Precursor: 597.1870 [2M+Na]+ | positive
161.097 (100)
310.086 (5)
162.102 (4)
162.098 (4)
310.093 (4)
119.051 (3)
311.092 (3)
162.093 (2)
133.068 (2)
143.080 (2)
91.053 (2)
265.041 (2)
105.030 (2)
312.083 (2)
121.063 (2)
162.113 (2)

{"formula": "C16H17NO2S", "smiles": "COc1ccc(C(NC(=O)c2cccs2)C2CC2)cc1", "name": "N-[cyclopropyl(4-methoxyphenyl)methyl]thiophene-2-carboxamide", "instrument": "Bruker timsTOF Pro 2", "collision_energy": "60 eV", "ccs": "237.4"}
